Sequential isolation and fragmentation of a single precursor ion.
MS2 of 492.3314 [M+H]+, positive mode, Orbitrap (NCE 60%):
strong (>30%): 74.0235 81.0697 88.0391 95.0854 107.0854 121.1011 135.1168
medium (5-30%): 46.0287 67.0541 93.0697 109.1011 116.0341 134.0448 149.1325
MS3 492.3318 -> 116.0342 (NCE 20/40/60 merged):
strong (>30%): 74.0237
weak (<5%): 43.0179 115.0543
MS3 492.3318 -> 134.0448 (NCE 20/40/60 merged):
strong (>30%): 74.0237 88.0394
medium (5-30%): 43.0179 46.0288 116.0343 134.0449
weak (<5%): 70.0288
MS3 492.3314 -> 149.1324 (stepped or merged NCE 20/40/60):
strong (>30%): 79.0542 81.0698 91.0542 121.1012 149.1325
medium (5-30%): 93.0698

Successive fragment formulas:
C28H46NO6+ -(C24H40O3)-> C4H6NO3+
C28H46NO6+ -(C24H38O2)-> C4H8NO4+
C28H46NO6+ -(C17H29NO6)-> C11H17+
- Molecular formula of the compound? C28H45NO6
- Structure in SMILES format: CC(CCC(=O)O)C1CCC2C3CCC4CC(OC(=O)C(N)CC(=O)O)CCC4(C)C3CCC12C
- Name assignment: alpha-2,3-sialyltransferase-IN-1
